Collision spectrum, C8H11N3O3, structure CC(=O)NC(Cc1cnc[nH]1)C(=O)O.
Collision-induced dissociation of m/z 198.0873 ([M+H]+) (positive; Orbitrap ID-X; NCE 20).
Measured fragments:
strong (>30%): 156.0771 [C6H10N3O2+] 152.0822 [C7H10N3O+] 110.0714 [C5H8N3+]
medium (5-30%): 198.0878 [C8H12N3O3+] 180.0773 [C8H10N3O2+]
weak (<5%): 95.0605 [C5H7N2+]
